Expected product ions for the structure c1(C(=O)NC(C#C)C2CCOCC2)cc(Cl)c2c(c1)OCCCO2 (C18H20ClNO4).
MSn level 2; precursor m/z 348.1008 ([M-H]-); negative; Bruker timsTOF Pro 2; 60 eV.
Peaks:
{143.0507, 100}; {144.0448, 34} <C9H6NO->; {171.0513, 26}; {212.0744, 25}; {177.0101, 20} <C10H6ClO->;
{117.0325, 19} <C8H5O->; {226.0843, 16}; {172.0400, 16} <C10H6NO2->; {183.0683, 16}; {169.0542, 15}
CCS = 190.4
